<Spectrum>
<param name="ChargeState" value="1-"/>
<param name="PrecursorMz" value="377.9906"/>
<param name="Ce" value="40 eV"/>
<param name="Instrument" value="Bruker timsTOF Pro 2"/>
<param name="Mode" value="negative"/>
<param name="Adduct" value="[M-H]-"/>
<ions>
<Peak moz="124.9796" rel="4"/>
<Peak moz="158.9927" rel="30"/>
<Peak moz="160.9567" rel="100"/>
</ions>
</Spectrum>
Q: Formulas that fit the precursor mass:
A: C12H6F4N3O5P (-0.6 ppm), C13H15Cl2N3O2S2 (-1.0 ppm), C11H6ClN9O3S (-6.4 ppm), C17H8F3NO2S2 (+8.0 ppm), C14H7F2N5O2S2 (-8.0 ppm); 162 CHNOPSFCl formulas within 10 ppm
Q: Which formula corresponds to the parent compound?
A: C13H15Cl2N3O2S2
Q: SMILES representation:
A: CCNc1nnc(SCC(O)COc2cc(Cl)ccc2Cl)s1
